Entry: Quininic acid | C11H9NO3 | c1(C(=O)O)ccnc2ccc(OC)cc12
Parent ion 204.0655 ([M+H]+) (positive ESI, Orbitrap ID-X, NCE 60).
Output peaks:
     Ion m/z       I(rel)
=========================
     90.0462            3
    117.0572           45
    132.0444            3
    133.0522            7
    145.0523            4
    149.0473            3
    158.0602            6
    161.0473          100
    176.0711            3
    189.0424            2
    204.0662            3
